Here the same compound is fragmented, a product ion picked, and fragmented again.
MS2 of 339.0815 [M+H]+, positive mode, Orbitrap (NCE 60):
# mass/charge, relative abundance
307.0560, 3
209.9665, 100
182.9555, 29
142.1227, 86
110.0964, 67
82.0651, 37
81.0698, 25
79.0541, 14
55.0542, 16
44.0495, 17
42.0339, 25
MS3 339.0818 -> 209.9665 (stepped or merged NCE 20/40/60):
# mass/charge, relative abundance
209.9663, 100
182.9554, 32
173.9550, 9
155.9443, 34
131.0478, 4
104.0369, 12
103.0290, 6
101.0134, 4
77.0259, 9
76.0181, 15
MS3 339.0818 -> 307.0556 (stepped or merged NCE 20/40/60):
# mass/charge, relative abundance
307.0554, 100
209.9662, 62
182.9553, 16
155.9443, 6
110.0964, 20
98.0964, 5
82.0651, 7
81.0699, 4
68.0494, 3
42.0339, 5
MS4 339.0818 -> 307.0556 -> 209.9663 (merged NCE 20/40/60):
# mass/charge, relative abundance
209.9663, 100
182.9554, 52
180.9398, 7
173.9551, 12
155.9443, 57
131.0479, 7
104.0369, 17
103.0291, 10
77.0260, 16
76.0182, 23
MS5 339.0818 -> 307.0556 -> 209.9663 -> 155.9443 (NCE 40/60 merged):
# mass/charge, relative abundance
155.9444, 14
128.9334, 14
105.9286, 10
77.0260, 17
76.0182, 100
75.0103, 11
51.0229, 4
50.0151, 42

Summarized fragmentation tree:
C14H20BrN4O+ -(C7H15NO)-> C7H5BrN3+
C14H20BrN4O+ -(CH4O)-> C13H16BrN4+ -(C6H11N)-> C7H5BrN3+ -(C2H2N2)-> C5H3BrN+
1. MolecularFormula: C14H19BrN4O
2. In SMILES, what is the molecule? COCC1(CNc2ncc(Br)cc2C#N)CCNCC1
